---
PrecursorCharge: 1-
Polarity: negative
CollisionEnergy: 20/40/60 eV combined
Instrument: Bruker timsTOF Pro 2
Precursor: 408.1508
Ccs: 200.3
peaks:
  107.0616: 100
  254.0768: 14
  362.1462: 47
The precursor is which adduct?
[M+HCOO]-
Formulas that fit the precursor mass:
C17H22FN5OS (-0.9 ppm), C12H17F4N9 (-4.7 ppm), C19H25NO4S (+6.0 ppm), C13H28ClF2N3O2S (-9.0 ppm); 71 CHNOPSFCl formulas within 10 ppm
Formula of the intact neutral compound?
C17H22FN5OS
Major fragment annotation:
362.1462 C17H21FN5OS-; 254.0768 C11H13FN3OS-; 107.0616 C6H7N2-
From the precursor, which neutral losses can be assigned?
CH2O2 (formic acid from the adduct) to 362.1462
Translate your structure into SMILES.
Cc1cncc(NC(=O)NCC2CC(F)CN2Cc2csc(C)n2)c1
Chemical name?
3-{[(2S,4S)-4-fluoro-1-[(2-methyl-1,3-thiazol-4-yl)methyl]pyrrolidin-2-yl]methyl}-1-(5-methylpyridin-3-yl)urea
